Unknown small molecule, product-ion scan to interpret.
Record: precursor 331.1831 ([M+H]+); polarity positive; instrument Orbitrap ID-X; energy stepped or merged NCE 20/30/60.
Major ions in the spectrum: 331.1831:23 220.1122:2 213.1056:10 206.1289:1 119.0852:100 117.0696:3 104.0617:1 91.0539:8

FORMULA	C19H26N2OS
GROUPS	thioether; benzene ring; pyrimidine
SMILES	c1(=O)nc(SCc2cc(C)ccc2C)[nH]c(C)c1CCCCC
